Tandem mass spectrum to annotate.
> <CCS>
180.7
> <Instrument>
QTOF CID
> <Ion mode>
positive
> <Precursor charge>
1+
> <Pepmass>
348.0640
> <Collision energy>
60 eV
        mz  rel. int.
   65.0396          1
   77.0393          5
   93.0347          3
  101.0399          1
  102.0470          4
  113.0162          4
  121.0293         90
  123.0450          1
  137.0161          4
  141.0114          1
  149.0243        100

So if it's [M+H]+, the molecule itself is 348.0640 - 1.0073 = 347.0567 Da.
Accurate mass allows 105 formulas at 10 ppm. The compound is C17H14ClNO5 (+1.9 ppm, 11 rings plus double bonds).
Interpretation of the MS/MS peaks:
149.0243 C8H5O3+, loss of C9H10ClNO2
121.0293 C7H5O2+, loss of C10H10ClNO3
113.0162 C6H6Cl+, loss of C11H9NO5
102.0470 C8H6+, loss of C9H9ClNO5
77.0393 C6H5+, loss of C11H10ClNO5; phenyl
Possible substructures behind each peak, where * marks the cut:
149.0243 *C(=O)c1ccc2c(c1)OCO2
121.0293 *c1ccc2c(c1)OCO2
113.0162 *c1cccc(Cl)c1
77.0393 *c1cccc(*)c1
Assigned: 3-[(1,3-dioxaindan-5-yl)formamido]-3-(3-chlorophenyl)propanoic acid / C17H14ClNO5 / O=C(O)CC(NC(=O)c1ccc2c(c1)OCO2)c1cccc(Cl)c1
